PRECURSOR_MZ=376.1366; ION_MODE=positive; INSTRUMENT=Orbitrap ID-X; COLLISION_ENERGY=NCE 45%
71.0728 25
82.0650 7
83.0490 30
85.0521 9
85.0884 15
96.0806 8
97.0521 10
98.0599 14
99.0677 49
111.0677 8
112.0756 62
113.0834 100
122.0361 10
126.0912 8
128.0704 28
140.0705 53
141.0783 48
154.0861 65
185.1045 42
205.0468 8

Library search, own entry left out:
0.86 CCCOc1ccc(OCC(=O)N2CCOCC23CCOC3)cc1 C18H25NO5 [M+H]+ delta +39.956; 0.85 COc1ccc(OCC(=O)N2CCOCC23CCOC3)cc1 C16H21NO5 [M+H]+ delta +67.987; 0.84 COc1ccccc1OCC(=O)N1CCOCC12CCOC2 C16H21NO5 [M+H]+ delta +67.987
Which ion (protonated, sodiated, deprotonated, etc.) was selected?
[M+H]+
Formula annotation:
C17H20F3NO5
Molecular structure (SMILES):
c1ccc(OCC(F)(F)F)c(OCC(=O)N2CCOCC23CCOC3)c1
